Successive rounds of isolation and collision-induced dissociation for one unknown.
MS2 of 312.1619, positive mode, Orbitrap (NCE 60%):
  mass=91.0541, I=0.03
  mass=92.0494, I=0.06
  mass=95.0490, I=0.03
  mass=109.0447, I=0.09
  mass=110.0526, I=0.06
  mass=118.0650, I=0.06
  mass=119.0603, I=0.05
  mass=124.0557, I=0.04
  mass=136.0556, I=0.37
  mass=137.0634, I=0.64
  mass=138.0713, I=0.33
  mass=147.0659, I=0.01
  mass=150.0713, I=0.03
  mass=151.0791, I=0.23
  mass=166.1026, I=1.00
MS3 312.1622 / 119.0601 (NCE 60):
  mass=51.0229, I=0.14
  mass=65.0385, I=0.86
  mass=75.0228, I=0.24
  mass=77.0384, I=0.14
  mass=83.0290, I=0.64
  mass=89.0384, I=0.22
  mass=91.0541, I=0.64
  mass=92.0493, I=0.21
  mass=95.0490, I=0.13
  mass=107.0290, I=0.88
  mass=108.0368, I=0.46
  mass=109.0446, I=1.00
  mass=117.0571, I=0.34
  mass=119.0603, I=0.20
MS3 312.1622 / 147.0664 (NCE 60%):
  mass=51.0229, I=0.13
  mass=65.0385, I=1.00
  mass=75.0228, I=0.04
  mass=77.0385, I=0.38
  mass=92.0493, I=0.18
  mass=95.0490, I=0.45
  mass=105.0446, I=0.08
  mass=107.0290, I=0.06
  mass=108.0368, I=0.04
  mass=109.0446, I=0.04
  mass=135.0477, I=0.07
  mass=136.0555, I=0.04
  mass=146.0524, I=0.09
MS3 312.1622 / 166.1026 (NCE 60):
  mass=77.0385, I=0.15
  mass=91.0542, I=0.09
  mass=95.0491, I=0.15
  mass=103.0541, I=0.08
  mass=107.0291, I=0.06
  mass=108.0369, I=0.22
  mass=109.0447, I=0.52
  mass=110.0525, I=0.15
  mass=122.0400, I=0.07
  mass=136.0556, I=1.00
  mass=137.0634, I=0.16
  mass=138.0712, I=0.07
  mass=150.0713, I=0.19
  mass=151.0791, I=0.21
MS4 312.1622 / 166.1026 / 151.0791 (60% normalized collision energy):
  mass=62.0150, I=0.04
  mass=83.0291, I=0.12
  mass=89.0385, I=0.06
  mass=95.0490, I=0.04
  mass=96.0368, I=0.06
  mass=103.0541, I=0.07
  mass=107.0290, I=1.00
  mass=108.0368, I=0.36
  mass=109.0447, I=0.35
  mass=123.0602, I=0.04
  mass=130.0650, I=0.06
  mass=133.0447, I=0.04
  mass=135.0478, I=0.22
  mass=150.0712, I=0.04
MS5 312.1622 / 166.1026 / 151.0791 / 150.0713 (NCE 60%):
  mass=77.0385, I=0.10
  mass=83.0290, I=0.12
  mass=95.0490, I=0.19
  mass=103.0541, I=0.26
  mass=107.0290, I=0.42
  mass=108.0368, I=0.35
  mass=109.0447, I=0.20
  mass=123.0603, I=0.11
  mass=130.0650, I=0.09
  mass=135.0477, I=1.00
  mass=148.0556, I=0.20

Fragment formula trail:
C17H19FN5+, minus C10H12FN gives C7H7N4+
C17H19FN5+, minus C7H6N4 gives C10H13FN+, minus CH3 gives C9H10FN+, minus H gives C9H9FN+
{"adduct": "[M+H]+", "formula": "C17H18FN5", "smiles": "CCc1cc(NC(C)c2nnnn2-c2ccccc2)ccc1F"}
